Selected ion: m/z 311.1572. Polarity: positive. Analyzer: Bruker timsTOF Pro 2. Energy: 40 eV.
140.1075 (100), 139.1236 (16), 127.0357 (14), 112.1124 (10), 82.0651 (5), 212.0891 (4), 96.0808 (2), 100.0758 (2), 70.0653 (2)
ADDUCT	[M+H]+
CANDIDATE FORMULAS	C13H21F3N2O3 (-1.6 ppm), C16H20F2N2O2 (+2.1 ppm), C13H24F2N2O2S (-8.8 ppm); 28 CHNOPSFCl formulas within 10 ppm
FORMULA	C16H20F2N2O2
PRECURSOR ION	C16H21F2N2O2+
RDBE	7
SMILES	CC(CNC(=O)Cc1cccc(F)c1F)N1CCCCC1=O
